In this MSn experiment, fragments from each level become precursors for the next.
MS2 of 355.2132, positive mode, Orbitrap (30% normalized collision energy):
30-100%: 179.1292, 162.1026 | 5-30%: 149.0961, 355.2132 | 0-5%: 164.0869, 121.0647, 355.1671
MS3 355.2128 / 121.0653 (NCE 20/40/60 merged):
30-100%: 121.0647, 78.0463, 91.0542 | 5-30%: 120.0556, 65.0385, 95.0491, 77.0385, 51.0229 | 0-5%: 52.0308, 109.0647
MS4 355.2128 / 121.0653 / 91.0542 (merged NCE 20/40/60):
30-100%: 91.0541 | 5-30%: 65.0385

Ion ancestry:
C20H27N4O2+, minus C12H18N4O gives C8H9O+, minus CH2O gives C7H7+
Adduct	[M+H]+
Formula	C20H26N4O2
Smiles	C1CCC(NC(=O)C(CC)c2ccc(OC)cc2)CN1c1cccnn1
